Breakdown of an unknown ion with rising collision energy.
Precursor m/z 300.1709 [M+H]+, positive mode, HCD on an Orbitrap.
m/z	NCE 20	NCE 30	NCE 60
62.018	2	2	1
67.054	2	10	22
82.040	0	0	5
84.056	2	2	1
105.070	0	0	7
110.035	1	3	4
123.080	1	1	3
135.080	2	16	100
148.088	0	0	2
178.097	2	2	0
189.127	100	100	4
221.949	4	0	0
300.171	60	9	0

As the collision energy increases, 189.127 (C13H17O+) gives way to 135.080 (C9H11O+) as the dominant ion.
{"fragments": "189.127 C13H17O+; 135.080 C9H11O+; 67.054 C5H7+", "formula": "C17H21N3O2", "smiles": "COc1cc(C2(C(=O)Nc3cn[nH]c3)CCCC2)ccc1C"}
